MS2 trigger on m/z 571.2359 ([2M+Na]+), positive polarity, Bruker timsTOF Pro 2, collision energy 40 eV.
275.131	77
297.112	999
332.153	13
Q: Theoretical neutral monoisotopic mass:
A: 274.1230
Q: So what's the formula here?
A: C14H15FN4O
Q: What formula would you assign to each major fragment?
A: 297.112 C14H15FN4NaO+
